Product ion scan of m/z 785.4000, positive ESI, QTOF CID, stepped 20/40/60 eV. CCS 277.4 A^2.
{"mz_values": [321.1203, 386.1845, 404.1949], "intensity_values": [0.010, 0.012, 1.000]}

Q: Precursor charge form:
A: [2M+Na]+
Q: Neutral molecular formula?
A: C22H27N3O3
Q: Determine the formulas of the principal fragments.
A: 404.1949 C22H27N3NaO3+
Q: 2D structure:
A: C(O)C1CCCN1C(=O)c1ccccc1NCC(=O)Nc1cccc(C)c1C
